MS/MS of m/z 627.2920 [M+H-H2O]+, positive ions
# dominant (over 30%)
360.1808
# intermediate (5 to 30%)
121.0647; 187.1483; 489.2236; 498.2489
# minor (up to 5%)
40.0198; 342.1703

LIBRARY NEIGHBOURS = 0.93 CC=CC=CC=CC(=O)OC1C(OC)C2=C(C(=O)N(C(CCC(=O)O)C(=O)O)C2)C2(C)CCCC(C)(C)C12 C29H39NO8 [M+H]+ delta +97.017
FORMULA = C33H44N2O11
FRAGMENTS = 498.2489 C28H36NO7+; 360.1808 C20H26NO5+; 121.0647 C8H9O+
SMILES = CC=CC=CC=CC(=O)OC1C(NC(CCC(=O)O)C(=O)O)C2=C(C(=O)N(C(CCC(=O)O)C(=O)O)C2)C2(C)CCCC(C)(C)C12
INSTRUMENT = Orbitrap ID-X
COLLISION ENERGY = 15% (normalized)
